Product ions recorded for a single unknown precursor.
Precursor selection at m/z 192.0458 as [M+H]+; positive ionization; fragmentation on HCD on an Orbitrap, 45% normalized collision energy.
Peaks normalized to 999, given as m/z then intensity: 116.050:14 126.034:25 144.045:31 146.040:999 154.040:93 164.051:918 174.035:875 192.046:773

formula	C10H6FNO2
name	6-Fluoroquinoline-8-carboxylic acid
smiles	O=C(O)c1cc(F)cc2cccnc12
